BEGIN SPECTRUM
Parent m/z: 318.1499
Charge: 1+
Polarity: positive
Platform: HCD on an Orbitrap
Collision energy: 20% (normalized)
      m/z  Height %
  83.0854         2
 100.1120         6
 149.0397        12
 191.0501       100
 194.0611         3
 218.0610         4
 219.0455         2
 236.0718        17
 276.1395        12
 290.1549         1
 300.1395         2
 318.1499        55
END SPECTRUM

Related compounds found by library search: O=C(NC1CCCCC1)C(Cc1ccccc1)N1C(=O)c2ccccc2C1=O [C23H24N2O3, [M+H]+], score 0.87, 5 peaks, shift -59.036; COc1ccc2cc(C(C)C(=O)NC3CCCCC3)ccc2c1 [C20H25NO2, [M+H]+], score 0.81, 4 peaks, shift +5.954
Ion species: [M+H]+
Possible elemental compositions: C18H20FNO3 (-0.3 ppm), C21H19NO2 (+3.3 ppm), C13H24ClN5S (-4.6 ppm); 20 CHNOPSFCl formulas within 5 ppm
What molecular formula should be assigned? C18H20FNO3
Peak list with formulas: 276.1395 C16H19FNO2+, 236.0718 C12H11FNO3+, 191.0501 C11H8FO2+, 149.0397 C9H6FO+, 100.1120 C6H14N+
Candidate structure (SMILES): CC(=O)C1=C(O)C(=O)N(C2CCCCC2)C1c1ccc(F)cc1
